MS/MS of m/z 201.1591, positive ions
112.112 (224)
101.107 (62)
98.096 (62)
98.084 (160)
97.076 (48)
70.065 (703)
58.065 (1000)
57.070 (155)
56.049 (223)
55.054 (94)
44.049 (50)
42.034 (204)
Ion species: [M+H]+. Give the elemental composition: C10H20N2O2. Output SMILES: CC(C)C(C(=O)O)N1CCN(C)CC1. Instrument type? Orbitrap ID-X. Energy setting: NCE 60%.
